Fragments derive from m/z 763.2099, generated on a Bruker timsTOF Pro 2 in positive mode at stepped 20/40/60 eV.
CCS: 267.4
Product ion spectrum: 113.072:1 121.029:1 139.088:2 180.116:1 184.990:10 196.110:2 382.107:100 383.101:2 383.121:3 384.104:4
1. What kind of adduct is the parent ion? [2M+H]+
2. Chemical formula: C16H19N3O6S
3. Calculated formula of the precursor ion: C32H39N6O12S2+
4. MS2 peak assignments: 184.990 C7H5O4S+
5. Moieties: sulfonamide; benzene ring; morpholine
6. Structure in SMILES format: CC(C)c1nnc(C2CN(S(=O)(=O)c3ccc4c(c3)OCO4)CCO2)o1
